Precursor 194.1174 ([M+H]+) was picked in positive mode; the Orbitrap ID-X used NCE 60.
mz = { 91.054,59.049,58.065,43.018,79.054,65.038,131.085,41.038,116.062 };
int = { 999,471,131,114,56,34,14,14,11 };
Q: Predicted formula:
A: C11H15NO2
Q: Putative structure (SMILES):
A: CC(C)(C(=O)O)C(N)c1ccccc1
